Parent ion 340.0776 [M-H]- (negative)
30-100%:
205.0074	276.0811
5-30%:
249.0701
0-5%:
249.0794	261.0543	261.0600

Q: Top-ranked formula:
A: C14H16FN3O4S
Q: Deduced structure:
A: c1(NS(=O)(=O)c2cccc(C(=O)O)c2F)cn(C)nc1C(C)C
Q: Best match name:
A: 2-fluoro-3-{[1-methyl-3-(propan-2-yl)-1H-pyrazol-4-yl]sulfamoyl}benzoic acid
Q: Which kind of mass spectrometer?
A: Bruker timsTOF Pro 2
Q: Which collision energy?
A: 20 eV
Q: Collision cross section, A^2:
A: 172.4
